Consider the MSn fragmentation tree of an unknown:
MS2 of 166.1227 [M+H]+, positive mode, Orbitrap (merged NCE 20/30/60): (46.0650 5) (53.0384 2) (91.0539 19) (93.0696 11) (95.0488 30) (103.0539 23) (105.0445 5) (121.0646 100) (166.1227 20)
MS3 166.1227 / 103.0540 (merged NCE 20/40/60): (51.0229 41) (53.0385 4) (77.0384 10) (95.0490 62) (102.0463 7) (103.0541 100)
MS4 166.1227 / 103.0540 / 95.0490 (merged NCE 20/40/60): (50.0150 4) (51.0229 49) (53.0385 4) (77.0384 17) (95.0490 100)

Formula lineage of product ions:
C10H16NO+, minus C2H9NO gives C8H7+
- What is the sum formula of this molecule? C10H15NO
- What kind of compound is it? Phenethylamines
- SMILES: CN(C)CCc1ccc(O)cc1
- Title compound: Hordenine
